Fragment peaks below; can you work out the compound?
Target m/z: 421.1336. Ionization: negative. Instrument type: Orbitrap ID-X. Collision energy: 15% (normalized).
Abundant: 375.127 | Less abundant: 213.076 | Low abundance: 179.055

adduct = [M+HCOO]-
neutral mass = 376.1369
precursor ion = C17H25O12-
fragments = 375.127 C16H23O10-; 213.076 C10H13O5-
neutral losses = CH2O2 (formic acid from the adduct) to 375.127
formula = C16H24O10
rdbe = 5
class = Terpene glycosides
np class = Terpenoids > Monoterpenoids
groups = carboxylic acid; alcohol; glycoside
smiles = CC1C(O)CC2C(C(=O)O)=COC(OC3OC(CO)C(O)C(O)C3O)C21
name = Loganic acid
reported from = Strychnos lucida, Strychnos nux-vomica, Strychnos axillaris, Cistanche tubulosa and 61 more
